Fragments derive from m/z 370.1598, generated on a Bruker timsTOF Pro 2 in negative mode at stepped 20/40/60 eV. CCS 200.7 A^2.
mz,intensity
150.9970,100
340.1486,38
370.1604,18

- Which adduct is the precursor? [M-H]-
- Neutral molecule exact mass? 371.1667
- What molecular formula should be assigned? C20H25N3O2S
- Label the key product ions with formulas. 340.1486 C19H22N3OS-, 150.9970 C6H3N2OS-
- Predicted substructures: urea; benzene ring; thiazole
- Candidate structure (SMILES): Cc1cccc(C2CCCCCN2C(=O)Nc2nc3c(s2)COCC3)c1
